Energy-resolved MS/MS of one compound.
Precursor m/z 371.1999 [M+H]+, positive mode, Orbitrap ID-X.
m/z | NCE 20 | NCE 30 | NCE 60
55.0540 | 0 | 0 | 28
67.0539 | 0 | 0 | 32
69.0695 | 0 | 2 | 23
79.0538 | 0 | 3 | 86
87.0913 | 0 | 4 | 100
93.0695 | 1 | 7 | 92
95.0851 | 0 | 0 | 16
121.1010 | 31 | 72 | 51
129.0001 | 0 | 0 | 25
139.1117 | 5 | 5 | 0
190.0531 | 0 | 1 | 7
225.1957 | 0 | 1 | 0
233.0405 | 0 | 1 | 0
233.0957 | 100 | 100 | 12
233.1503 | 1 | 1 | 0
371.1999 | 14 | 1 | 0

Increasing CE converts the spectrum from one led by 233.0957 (C9H17N2O3S+) to one led by 87.0913 (C4H11N2+).
{"fragments": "233.0957 C9H17N2O3S+, 129.0001 C5H5O2S+, 121.1010 C9H13+, 95.0851 C7H11+, 93.0695 C7H9+, 87.0913 C4H11N2+, 79.0538 C6H7+, 69.0695 C5H9+", "formula": "C18H30N2O4S", "smiles": "O=C(CCC1CCCCC1)N1CCN(C(=O)C2CCS(=O)(=O)C2)CC1"}
